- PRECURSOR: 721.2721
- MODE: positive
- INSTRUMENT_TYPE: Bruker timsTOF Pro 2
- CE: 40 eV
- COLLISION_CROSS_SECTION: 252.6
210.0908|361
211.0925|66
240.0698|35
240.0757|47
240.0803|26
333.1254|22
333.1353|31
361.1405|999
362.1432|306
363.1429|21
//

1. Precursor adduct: [2M+H]+
2. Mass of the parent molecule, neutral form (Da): 360.1335
3. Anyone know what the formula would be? C19H16N6O2
4. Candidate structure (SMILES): Cn1ncc2c(=O)n(Cc3ccc(C(=O)Nc4ccccc4)cc3)nnc21
